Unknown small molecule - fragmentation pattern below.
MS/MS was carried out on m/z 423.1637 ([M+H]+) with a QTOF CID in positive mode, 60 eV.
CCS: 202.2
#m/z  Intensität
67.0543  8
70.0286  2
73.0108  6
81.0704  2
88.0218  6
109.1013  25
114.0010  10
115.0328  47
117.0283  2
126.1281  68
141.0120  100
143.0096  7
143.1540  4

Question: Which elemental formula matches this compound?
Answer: C18H26N6O2S2
Question: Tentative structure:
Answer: Cc1csc(NC(=O)NCC2CCCC(CNC(=O)Nc3nc(C)cs3)C2)n1
